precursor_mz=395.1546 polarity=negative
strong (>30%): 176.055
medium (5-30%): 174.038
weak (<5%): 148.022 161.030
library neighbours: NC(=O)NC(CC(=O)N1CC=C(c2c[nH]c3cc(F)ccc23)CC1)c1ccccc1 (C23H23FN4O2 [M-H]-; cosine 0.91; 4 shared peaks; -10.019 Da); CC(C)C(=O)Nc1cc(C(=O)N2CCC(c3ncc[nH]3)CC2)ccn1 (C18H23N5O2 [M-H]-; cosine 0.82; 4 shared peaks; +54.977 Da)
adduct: [M-H]-
formula: C21H24N4O2S
fragments: 176.055 C10H10NS-, 174.038 C10H8NS-, 161.030 C9H7NS-
groups: amide, pyridine, morpholine, thiophene
smiles: Cc1cc(C)c2c(C)c(C(=O)NCc3ccc(N4CCOCC4)nc3)sc2n1
instrument: Bruker timsTOF Pro 2
collision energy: 60 eV
ccs: 210.9
